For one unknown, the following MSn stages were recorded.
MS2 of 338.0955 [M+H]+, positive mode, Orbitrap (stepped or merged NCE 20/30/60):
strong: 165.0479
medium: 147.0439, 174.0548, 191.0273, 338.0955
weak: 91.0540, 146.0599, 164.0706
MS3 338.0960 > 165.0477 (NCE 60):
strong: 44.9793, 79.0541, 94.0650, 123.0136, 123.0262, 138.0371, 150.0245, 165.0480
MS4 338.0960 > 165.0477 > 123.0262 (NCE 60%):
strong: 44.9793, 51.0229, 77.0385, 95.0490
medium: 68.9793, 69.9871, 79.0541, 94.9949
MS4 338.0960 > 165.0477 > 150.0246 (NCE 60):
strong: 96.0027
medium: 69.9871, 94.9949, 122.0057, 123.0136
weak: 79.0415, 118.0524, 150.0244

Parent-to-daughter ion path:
C18H16N3O2S+ -(C10H7NO2)-> C8H9N2S+ -(CH2N2)-> C7H7S+
C18H16N3O2S+ -(C10H7NO2)-> C8H9N2S+ -(CH3)-> C7H6N2S+
Q: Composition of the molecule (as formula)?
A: C18H15N3O2S
Q: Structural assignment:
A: Cc1ccc2nc(NC(=O)Cc3noc4ccc(C)cc34)sc2c1
